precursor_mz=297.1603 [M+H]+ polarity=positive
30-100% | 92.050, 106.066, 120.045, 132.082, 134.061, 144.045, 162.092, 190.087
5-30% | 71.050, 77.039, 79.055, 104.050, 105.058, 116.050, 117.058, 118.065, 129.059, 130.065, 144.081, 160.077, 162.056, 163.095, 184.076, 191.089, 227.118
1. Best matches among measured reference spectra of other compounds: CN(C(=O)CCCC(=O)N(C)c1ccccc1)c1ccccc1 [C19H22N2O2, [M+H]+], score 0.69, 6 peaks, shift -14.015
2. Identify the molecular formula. C18H20N2O2
3. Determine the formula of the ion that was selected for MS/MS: C18H21N2O2+
4. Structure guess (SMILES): CN(C(=O)c1cccc(NC2CCOC2)c1)c1ccccc1
5. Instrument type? Bruker timsTOF Pro 2
6. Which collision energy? 40 eV
7. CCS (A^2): 168.3
